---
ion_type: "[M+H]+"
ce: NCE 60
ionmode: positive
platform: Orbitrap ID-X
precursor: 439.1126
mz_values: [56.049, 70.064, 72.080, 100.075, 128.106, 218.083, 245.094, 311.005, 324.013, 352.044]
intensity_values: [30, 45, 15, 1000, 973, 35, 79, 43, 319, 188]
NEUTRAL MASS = 438.1055
FRAGMENTS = 352.044 C18H15BrN3+, 324.013 C16H11BrN3+
NEUTRAL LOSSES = C4H9NO (morpholine) to 352.044
FORMULA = C22H23BrN4O
SMILES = Brc1ccc(-c2cn3c4ccccc4nc3n2CCCN2CCOCC2)cc1
